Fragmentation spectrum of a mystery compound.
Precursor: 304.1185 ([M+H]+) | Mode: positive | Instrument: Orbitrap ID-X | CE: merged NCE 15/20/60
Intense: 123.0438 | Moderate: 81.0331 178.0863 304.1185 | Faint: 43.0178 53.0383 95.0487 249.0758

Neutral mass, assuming [M+H]+: 304.1185 - 1.0073 = 303.1112 Da.
Formula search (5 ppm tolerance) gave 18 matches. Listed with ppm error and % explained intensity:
C9H17N7O3S -0.4 ppm, 100%
C16H17NO5 +1.8 ppm, 100%
C13H18FNO6 -2.0 ppm, 99%
C14H19F2NO2S +2.5 ppm, 100%
C11H18ClN5O3 +4.6 ppm, 100%
Parsimony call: C16H17NO5 (+1.8 ppm, RDBE 9) beats C9H17N7O3S, which covers the fragments equally but needs more heteroatom kinds.
Sub-formulas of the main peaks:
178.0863 C10H12NO2+, loss of C6H6O3
123.0438 C7H7O2+, loss of C9H11NO3
81.0331 C5H5O+, loss of C11H13NO4
43.0178 C2H3O+, loss of C14H15NO4
For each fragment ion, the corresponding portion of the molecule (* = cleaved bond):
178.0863 *C1CN(C(=O)c2cc(C)oc2C)C1
123.0438 *C(=O)c1cc(C)oc1C
Identified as Cc1cc(C(=O)N2CC(Oc3cc(C)oc(=O)c3)C2)c(C)o1 (molecular formula C16H17NO5).
